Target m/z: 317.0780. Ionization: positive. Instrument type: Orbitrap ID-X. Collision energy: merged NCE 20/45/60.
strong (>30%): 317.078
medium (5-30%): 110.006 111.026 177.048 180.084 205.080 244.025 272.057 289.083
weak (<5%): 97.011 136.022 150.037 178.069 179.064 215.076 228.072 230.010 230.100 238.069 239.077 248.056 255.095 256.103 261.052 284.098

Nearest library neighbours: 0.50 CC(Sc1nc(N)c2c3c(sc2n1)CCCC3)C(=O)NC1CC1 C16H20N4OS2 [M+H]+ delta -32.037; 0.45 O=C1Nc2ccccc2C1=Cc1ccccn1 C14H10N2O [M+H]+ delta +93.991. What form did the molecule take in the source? [M+H]+. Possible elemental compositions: C16H16N2OS2 (+1.0 ppm), C10H13ClF4N4O (-2.1 ppm), C15H18ClFO2S (+2.3 ppm), C9H14F2N2O8 (-3.5 ppm), C13H14F2N2O3S (+4.4 ppm); 37 CHNOPSFCl formulas within 5 ppm. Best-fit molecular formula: C16H16N2OS2. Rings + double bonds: 10. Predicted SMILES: CC1N=C(c2cccs2)c2c(sc3c2CCCC3)NC1=O. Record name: 12-methyl-14-(thiophen-2-yl)-8-thia-10,13-diazatricyclo[7.5.0.0,2,7]tetradeca-1(9),2(7),13-trien-11-one.
